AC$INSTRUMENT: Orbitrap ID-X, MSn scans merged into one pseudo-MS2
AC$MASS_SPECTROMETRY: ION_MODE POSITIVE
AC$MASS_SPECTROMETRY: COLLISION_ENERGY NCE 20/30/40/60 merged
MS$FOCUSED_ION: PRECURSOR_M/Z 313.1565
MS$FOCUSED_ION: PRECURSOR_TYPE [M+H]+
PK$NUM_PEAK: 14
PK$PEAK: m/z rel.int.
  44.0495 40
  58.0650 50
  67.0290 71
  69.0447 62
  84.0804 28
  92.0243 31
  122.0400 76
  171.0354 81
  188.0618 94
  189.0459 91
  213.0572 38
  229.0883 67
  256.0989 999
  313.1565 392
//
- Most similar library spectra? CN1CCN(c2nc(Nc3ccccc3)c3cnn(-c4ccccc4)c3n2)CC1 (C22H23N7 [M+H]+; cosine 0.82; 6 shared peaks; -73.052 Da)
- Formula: C16H17FN6
- Formula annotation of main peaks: 256.0989 C13H11FN5+, 229.0883 C12H10FN4+, 188.0618 C10H7FN3+, 171.0354 C10H4FN2+, 69.0447 C3H5N2+
- Canonical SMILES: CN1CCN(c2nc(N)c(C#N)c(-c3ccc(F)cc3)n2)CC1
